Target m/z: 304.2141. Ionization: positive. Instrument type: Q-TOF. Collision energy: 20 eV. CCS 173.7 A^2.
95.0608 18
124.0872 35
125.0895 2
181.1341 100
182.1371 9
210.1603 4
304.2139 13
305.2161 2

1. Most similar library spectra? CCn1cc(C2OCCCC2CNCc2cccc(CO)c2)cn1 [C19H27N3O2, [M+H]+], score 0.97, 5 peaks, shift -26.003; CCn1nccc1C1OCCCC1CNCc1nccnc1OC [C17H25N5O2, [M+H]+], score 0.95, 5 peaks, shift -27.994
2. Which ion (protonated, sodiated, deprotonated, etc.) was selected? [M+H]+
3. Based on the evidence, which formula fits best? C16H25N5O
4. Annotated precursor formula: C16H26N5O+
5. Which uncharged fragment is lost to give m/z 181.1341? C6H9N3
6. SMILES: C1COC(c2ccnn2CC)C(CNCc2n[nH]cc2C)C1
